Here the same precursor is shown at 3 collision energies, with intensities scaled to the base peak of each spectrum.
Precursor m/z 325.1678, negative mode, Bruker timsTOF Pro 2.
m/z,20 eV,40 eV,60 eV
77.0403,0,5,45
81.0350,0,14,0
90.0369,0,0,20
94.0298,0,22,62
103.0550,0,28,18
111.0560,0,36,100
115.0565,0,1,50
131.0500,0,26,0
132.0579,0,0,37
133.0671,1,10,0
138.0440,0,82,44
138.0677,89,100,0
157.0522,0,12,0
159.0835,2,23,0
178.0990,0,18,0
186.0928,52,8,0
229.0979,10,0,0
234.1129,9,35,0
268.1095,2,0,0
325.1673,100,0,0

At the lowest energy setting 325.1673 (C18H21N4O2-) is the base peak; at the highest, 111.0560 (C5H7N2O-) is.
1. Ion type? [M-H]-
2. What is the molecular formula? C18H22N4O2
3. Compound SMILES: Cc1cc(C(=O)NC(Cc2ccccc2)C(=O)NC2CC2)n(C)n1
4. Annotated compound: N-cyclopropyl-2-[(1,3-dimethyl-1H-pyrazol-5-yl)formamido]-3-phenylpropanamide
